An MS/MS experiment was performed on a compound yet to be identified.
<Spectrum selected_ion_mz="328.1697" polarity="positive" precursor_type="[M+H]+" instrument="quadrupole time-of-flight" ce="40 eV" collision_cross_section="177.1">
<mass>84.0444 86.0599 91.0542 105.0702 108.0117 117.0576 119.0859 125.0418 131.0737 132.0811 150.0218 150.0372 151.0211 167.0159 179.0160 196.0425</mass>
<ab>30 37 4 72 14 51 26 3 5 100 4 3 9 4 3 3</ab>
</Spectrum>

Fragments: 132.0811 C9H10N+; 119.0859 C9H11+; 105.0702 C8H9+; 86.0599 C4H8NO+; 84.0444 C4H6NO+
Formula: C15H25N3O3S
Groups: tertiary amine; sulfonamide; benzene ring; morpholine
Smiles: c1cc(C(CNS(=O)(=O)N2CCOCC2)N(C)C)ccc1C
